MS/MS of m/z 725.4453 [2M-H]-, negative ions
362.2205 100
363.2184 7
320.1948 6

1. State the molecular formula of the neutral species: C18H29N5O3
2. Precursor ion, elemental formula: C36H57N10O6-
3. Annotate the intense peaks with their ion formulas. 362.2205 C18H28N5O3-
4. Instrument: Bruker timsTOF Pro 2
5. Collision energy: 20/40/60 eV combined
6. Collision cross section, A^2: 270.1
